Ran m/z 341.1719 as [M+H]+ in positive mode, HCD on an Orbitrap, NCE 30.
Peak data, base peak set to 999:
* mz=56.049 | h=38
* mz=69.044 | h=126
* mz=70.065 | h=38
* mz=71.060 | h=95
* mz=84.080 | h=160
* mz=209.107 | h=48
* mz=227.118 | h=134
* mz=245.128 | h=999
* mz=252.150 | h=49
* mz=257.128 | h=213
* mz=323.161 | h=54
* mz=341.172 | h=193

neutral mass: 340.1648
fragments: 323.161 C17H19N6O+; 257.128 C15H17N2O2+; 245.128 C14H17N2O2+; 227.118 C14H15N2O+; 84.080 C5H10N+
neutral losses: H2O (water) to 323.161
formula: C17H20N6O2
smiles: Cn1nnc(CN2CCC(c3c[nH]c4ccc(C(=O)O)cc34)CC2)n1
